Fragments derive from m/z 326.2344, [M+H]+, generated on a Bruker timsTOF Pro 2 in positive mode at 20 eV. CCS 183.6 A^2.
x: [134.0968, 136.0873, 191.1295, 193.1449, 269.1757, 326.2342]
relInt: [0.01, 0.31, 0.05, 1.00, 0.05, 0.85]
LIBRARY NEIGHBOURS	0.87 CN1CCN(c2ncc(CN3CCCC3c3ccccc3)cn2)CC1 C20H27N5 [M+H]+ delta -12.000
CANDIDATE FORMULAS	C19H27N5 (+1.5 ppm), C11H31N7O2S (+3.5 ppm), C13H32ClN5O2 (+8.2 ppm), C12H32N5O3P (+8.8 ppm), C16H31N5S (-8.9 ppm); 14 CHNOPSFCl formulas within 10 ppm
FORMULA	C19H27N5
FRAGMENTS	269.1757 C16H21N4+, 193.1449 C10H17N4+, 136.0873 C7H10N3+
GROUPS	tertiary amine, aniline nitrogen, benzene ring, piperazine, pyrimidine
NAME	N-ethyl-2-methyl-N-{[2-(4-methylpiperazin-1-yl)pyrimidin-5-yl]methyl}aniline
SMILES	CCN(Cc1cnc(N2CCN(C)CC2)nc1)c1ccccc1C
